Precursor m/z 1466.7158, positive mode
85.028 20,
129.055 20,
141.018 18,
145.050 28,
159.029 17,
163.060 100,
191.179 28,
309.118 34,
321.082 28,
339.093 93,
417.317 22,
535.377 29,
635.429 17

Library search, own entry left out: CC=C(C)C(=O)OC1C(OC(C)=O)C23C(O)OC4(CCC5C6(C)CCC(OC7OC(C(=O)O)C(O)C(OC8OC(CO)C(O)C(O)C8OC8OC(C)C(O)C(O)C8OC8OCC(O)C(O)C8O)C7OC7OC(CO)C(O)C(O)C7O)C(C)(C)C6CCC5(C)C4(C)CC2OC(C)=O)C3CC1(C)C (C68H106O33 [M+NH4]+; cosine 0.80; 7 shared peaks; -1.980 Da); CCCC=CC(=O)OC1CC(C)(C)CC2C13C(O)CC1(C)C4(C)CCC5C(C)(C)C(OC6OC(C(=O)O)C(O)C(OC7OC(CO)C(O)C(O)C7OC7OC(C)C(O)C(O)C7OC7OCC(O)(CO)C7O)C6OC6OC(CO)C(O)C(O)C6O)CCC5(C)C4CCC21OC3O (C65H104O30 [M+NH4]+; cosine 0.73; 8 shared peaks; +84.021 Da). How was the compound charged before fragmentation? [M+NH4]+. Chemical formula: C69H108O32. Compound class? Prenol lipids / Terpene glycosides. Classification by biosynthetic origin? Terpenoids / Triterpenoids. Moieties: carboxylic acid; ester; alcohol; glycoside. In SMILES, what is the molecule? OCC1OC(OC2C(O)C(C(=O)O)OC(OC3CCC4(C)C(CCC5(C)C4CCC46OC(O)C7(C(O)CC54C)C(OC(=O)C(C)=CC)C(OC(=O)C(C)=CC)C(C)(C)CC76)C3(C)C)C2OC2OC(CO)C(O)C(O)C2O)C(OC2OC(C)C(O)C(O)C2OC2OCC(O)C(O)C2O)C(O)C1O. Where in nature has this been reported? Maesa japonica. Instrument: Orbitrap ID-X. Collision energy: stepped or merged NCE 15/20/60.
